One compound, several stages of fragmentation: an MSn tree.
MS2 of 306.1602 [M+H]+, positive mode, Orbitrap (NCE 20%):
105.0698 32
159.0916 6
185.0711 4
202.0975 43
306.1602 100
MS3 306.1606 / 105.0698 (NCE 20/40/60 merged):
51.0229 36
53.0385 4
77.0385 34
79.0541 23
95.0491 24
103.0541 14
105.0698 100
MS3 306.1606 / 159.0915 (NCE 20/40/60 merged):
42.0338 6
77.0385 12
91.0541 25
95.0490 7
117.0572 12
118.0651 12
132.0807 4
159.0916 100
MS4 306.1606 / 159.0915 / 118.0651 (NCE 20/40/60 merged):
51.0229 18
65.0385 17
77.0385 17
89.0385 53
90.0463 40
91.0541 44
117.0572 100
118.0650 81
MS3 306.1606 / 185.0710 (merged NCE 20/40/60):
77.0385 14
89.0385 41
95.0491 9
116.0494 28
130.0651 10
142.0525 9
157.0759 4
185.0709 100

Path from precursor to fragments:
C19H20N3O+, minus C11H11N3O gives C8H9+
C19H20N3O+, minus C9H9NO gives C10H11N2+, minus C2H3N gives C8H8N+
C19H20N3O+, minus C8H11N gives C11H9N2O+
formula: C19H19N3O
smiles: Cc1cc(C(=O)NC(C)c2ccccc2)n(-c2ccccc2)n1
